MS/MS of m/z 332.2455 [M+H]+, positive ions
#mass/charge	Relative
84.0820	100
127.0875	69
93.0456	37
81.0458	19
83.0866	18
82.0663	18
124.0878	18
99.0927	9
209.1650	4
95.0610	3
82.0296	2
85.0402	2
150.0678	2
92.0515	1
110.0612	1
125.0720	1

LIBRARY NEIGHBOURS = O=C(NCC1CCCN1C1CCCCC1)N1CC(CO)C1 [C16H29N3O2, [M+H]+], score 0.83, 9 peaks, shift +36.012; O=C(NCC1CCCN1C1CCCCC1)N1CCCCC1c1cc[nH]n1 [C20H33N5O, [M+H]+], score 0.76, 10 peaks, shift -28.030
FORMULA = C18H29N5O
SMILES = CN(Cc1cnccn1)C(=O)NCC1CCCN1C1CCCCC1
INSTRUMENT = Bruker timsTOF Pro 2
COLLISION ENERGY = 60 eV
CCS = 180.8
